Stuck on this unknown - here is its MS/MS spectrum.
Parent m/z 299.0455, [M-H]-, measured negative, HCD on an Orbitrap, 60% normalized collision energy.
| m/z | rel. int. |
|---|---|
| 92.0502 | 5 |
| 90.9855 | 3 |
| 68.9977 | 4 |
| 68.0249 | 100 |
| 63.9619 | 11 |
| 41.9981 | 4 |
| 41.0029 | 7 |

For [M-H]- the neutral molecule weighs 299.0455 + 1.0073 = 300.0528.
Within 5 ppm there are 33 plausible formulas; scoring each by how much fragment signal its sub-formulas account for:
C10H12N4O5S -0.2 ppm, 100%
C8H14F2N4O2S2 +0.5 ppm, 100%
C8H6F2N8O3 -1.1 ppm, 90%
C12H9N6O2P +1.1 ppm, 90%
Rather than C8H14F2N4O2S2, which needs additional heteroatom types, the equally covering C10H12N4O5S is selected (-0.2 ppm, RDBE 7).
Taking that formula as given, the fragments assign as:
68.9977 C3HO2-, loss of C7H10N4O3S
68.0249 C2H2N3-, loss of C8H9NO5S
63.9619 O2S-, loss of C10H11N4O3
41.9981 CNO-, loss of C9H11N3O4S; cyanate
41.0029 C2HO-, loss of C8H10N4O4S
Proposed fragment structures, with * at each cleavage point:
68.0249 *n1ccnn1
Record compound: Tazobactam [C10H12N4O5S] CC1(Cn2ccnn2)C(C(=O)O)N2C(=O)CC2S1(=O)=O
